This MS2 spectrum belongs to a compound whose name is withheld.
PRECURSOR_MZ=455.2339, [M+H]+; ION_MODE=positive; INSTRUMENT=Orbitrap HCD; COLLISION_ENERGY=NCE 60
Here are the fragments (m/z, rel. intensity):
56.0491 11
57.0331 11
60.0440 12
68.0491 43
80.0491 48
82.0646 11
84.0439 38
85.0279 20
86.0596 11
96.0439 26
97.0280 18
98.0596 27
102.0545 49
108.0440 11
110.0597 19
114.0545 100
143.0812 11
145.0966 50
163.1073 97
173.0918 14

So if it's [M+H]+, the molecule itself is 455.2339 - 1.0073 = 454.2266 Da.
The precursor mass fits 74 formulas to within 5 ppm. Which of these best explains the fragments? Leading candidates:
C26H31FN2O4 -0.4 ppm, 100%
C17H34N4O10 -1.9 ppm, 98%
C29H30N2O3 +2.2 ppm, 100%
Fragment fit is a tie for C17H34N4O10 and C29H30N2O3. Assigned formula C17H34N4O10 (-1.9 ppm, RDBE 3).
With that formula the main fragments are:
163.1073 C6H15N2O3+, loss of C11H20N2O7
145.0966 C6H13N2O2+, loss of C11H22N2O8
114.0545 C5H8NO2+, loss of C12H27N3O8
102.0545 C4H8NO2+, loss of C13H27N3O8
84.0439 C4H6NO+, loss of C13H29N3O9
80.0491 C5H6N+, loss of C12H29N3O10
68.0491 C4H6N+, loss of C13H29N3O10
State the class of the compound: Organic oxygen compounds > Organooxygen compounds > Carbohydrates and carbohydrate conjugates
Dominant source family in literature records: Streptomycetaceae
Spectrum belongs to ribostamycin (C17H34N4O10); structure given as NC1CC(N)C(OC2OC(CN)C(O)C(O)C2N)C(OC2OC(CO)C(O)C2O)C1O.
